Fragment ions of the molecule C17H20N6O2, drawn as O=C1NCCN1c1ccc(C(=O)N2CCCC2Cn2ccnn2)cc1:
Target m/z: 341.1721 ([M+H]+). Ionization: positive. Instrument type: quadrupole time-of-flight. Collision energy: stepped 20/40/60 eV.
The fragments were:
strong (>30%): 189.0664 272.1404
medium (5-30%): 105.0577 161.0714
weak (<5%): 91.0548 118.0649
